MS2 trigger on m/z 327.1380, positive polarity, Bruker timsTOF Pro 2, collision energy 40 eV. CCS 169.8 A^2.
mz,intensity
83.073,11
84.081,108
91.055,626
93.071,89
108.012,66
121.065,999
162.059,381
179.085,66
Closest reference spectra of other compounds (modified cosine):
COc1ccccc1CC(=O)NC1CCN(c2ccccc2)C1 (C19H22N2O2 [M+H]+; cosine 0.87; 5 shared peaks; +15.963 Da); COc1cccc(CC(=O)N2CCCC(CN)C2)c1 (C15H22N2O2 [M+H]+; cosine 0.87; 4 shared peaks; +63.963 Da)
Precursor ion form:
[M+H]+
What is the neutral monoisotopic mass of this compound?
326.1300
Neutral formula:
C15H22N2O4S
Key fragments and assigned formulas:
162.059 C6H12NO2S+; 121.065 C8H9O+; 93.071 C7H9+; 91.055 C7H7+; 84.081 C5H10N+
Which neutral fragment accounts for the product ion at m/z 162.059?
C9H11NO2
Enter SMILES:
COc1ccccc1CC(=O)NC1CCN(S(C)(=O)=O)CC1
